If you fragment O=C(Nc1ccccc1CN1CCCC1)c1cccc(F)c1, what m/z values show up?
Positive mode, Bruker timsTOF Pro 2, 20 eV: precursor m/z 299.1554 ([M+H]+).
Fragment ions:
72.081   112 = C4H10N+
106.066   35 = C7H8N+
132.045   145 = C8H6NO+
228.083   842 = C14H11FNO+
299.156   1000 = C18H20FN2O+
Ion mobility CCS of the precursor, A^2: 169.7
